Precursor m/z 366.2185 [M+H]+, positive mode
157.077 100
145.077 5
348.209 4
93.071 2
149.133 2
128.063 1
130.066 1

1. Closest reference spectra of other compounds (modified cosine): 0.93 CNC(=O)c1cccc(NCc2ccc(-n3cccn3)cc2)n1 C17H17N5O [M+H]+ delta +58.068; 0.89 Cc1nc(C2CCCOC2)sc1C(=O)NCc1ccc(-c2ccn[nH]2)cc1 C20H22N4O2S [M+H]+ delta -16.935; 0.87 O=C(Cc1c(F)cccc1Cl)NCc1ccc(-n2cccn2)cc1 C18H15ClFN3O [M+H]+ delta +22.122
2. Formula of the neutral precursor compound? C22H27N3O2
3. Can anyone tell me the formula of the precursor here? C22H28N3O2+
4. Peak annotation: 348.209 C22H26N3O+, 157.077 C10H9N2+, 145.077 C9H9N2+
5. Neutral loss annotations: H2O (water) to 348.209
6. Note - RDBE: 11
7. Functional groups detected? amide; alcohol; benzene ring; pyrazole
8. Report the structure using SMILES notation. O=C(CC12CC3CC(CC(O)(C3)C1)C2)NCc1ccc(-n2cccn2)cc1
9. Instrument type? Bruker timsTOF Pro 2
10. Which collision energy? 40 eV
11. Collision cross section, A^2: 180.8
